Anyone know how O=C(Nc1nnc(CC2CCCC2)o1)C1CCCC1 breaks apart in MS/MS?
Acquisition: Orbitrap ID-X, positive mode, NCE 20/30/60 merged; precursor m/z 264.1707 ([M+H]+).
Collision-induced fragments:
peak_mz	norm. int.	ion
41.0386	4	C3H5+
43.0291	2	CH3N2+
55.0542	5	C4H7+
67.0542	21	C5H7+
69.0697	37	C5H9+
97.0645	4	C6H9O+
151.0865	6	C8H11N2O+
168.1128	100	C8H14N3O+
264.1705	6	C14H22N3O2+
